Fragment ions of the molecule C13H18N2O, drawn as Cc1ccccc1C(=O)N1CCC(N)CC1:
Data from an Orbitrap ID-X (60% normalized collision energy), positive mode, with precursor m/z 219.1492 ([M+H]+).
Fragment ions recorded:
91.0539, 100 [C7H7+]
119.0490, 30 [C8H7O+]
109.0646, 16
65.0384, 6 [C5H5+]
107.0489, 2 [C7H7O+]
